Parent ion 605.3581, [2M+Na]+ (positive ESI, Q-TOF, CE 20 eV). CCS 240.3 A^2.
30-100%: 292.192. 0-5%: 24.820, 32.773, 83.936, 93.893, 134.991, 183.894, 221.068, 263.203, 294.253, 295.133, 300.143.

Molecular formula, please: C17H25NO3. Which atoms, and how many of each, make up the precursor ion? C34H50N2NaO6+.
